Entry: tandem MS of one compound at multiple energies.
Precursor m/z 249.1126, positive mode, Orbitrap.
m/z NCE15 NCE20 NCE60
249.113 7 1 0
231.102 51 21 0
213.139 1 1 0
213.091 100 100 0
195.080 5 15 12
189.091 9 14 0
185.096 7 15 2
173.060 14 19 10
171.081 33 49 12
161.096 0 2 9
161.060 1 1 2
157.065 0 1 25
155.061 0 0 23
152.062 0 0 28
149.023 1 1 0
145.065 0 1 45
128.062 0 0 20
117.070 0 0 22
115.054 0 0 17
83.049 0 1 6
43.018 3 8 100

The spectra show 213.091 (C14H13O2+) as the strongest signal at low energy, with 43.018 (C2H3O+) taking its place at high energy.
1. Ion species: [M+H]+
2. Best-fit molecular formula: C14H16O4
3. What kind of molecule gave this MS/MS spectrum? Benzopyrans / 2-benzopyrans
4. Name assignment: 3-(4-Oxopentyl)-8-hydroxy-3,4-dihydro-1H-2-benzopyran-1-one
5. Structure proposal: CC(=O)CCCC1Cc2cccc(O)c2C(=O)O1
6. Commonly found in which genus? Penicillium
